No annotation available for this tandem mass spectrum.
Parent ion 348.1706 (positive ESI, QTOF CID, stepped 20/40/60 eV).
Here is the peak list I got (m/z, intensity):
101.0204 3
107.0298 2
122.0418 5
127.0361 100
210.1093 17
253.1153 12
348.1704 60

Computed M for [M+H]+: 348.1706 - 1.0073 = 347.1633
Formula: C16H21F4N3O, +3.6 ppm, RDBE 6 (one of 48 candidates at 10 ppm).
Top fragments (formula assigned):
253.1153 C13H15F2N2O+, loss of C3H7F2N
210.1093 C12H14F2N+, loss of C4H8F2N2O
122.0418 C4H6F2NO+, loss of C12H16F2N2
Which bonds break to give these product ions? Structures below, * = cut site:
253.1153 *C(=O)NC1CCN(Cc2ccc(F)c(F)c2)CC1
210.1093 *C1CCN(Cc2ccc(F)c(F)c2)CC1
122.0418 *C(=O)N(C)CC(F)F
Identified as CN(CC(F)F)C(=O)NC1CCN(Cc2ccc(F)c(F)c2)CC1 (molecular formula C16H21F4N3O).
